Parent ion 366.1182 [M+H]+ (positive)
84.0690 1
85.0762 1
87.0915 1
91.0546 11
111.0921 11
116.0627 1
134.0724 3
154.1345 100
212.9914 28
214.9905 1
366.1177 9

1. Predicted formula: C17H24BrN3O
2. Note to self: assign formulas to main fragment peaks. 212.9914 C9H10BrO+; 154.1345 C8H16N3+; 111.0921 C6H11N2+
3. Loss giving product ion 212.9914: C8H15N3
4. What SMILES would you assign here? CC(CO)(c1ccc(Br)cc1)N1CCN(CCCC#N)CC1
5. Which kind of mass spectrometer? Bruker timsTOF Pro 2
6. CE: 20/40/60 eV combined
7. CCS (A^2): 178.9
